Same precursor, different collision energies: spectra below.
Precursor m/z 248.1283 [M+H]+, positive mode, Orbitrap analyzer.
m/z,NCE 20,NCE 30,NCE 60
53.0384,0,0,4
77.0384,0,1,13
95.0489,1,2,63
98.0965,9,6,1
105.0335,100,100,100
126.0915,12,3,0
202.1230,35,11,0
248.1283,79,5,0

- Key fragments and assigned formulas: 202.1230 C13H16NO+, 126.0915 C7H12NO+, 105.0335 C7H5O+, 95.0489 C6H7O+, 77.0384 C6H5+
- Based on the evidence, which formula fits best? C14H17NO3
- Known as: 1-benzoyl-4-methylpiperidine-4-carboxylic acid
- SMILES: c1ccccc1C(=O)N1CCC(C)(C(=O)O)CC1
